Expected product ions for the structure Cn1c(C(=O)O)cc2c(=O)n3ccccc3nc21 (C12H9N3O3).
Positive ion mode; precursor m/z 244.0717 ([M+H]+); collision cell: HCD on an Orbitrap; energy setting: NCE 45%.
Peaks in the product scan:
x: [68.049,96.044,129.045,131.060,145.076,155.060,157.063,159.055,170.071,171.079,172.087,185.058,198.066,199.074,200.082,244.071]
RelativeIntensity: [14,23,7,14,8,4,10,6,6,4,100,14,14,31,69,39]
label: [null,null,null,null,null,null,"C9H7N3+",null,"C10H8N3+","C10H9N3+","C10H10N3+","C10H7N3O+","C11H8N3O+","C11H9N3O+","C11H10N3O+","C12H10N3O3+"]
